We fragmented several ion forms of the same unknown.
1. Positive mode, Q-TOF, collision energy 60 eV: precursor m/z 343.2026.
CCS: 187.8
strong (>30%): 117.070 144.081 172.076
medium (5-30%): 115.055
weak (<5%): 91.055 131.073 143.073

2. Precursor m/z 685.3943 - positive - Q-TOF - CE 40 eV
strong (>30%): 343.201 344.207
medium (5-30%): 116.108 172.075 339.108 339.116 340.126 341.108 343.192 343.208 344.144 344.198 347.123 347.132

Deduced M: 342.1953 from 343.2026 as [M+H]+; 342.1935 from 685.3943 as [2M+H]+.
- Empirical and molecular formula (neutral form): C20H26N2O3
- Major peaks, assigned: from the [2M+H]+ precursor, 116.108 C6H14NO+
- SMILES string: Cc1ccc2[nH]c(C(=O)N3CC(C)OC4(CCOCC4)C3)cc2c1C
